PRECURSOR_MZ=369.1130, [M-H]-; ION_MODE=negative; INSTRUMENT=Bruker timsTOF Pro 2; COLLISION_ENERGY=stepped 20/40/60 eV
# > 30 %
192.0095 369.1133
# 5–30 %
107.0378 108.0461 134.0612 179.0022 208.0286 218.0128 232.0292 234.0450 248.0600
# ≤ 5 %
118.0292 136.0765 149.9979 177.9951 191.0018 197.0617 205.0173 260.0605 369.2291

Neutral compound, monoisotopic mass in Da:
370.1197
Assigned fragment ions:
248.0600 C12H11ClN3O-; 234.0450 C11H9ClN3O-; 218.0128 C10H5ClN3O-; 208.0286 C9H7ClN3O-; 108.0461 C6H6NO-
Predicted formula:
C19H19ClN4O2
double_bond_equivalents:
12
Inferred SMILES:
O=c1[nH]c(CN2CCN(c3ccccc3O)CC2)nc2cc(Cl)ccc12
